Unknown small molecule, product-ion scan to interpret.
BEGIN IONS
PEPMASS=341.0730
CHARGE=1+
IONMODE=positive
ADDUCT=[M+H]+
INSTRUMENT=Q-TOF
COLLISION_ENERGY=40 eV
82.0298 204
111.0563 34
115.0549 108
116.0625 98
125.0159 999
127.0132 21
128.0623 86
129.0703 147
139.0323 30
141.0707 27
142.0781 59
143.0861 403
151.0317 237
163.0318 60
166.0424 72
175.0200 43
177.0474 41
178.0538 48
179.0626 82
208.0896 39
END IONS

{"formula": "C15H17ClN2O3S", "smiles": "O=S(=O)(Cc1ccon1)N1CCCCC1c1cccc(Cl)c1"}
